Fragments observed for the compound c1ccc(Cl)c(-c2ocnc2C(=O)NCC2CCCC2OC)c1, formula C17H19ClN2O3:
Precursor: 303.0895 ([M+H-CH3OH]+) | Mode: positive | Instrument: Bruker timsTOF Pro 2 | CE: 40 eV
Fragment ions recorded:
79.0545, 44
81.0700, 79
122.9997, 40
138.9955, 175
143.0369, 24
150.0111, 691
178.0064, 416
206.0009, 1000
